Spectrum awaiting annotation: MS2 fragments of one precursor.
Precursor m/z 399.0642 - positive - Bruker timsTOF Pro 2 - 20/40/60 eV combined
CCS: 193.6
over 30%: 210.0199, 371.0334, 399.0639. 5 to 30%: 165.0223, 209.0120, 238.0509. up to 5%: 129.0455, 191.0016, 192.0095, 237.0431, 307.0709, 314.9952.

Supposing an [M+H]+ ion, M works out to 399.0642 - 1.0073 = 398.0569 Da.
For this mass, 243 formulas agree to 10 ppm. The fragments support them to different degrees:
C21H11N4O3P +0.1 ppm, 100%
C17H16F2N2O3S2 -0.3 ppm, 100%
C22H11ClN4O2 -0.3 ppm, 100%
C19H14N2O6S -0.8 ppm, 100%
C14H15ClN6O4S +1.3 ppm, 100%
Candidates C14H15ClN6O4S and C21H11N4O3P explain the spectrum equally; C14H15ClN6O4S is correct (+1.3 ppm, RDBE 10).
Here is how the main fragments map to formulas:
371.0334 C12H12ClN6O4S+, loss of ethylene (C2H4)
209.0120 C9H6ClN2O2+, loss of C5H10N4O2S
Possible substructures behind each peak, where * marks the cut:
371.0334 *OC(=O)c1c(Cl)c2ncc(S(=O)(=O)Nc3ncnn3C)cc2n1C
209.0120 *OC(=O)c1c(Cl)c2ncc(*)cc2n1C
Answer: C14H15ClN6O4S, CCOC(=O)c1c(Cl)c2ncc(S(=O)(=O)Nc3ncnn3C)cc2n1C
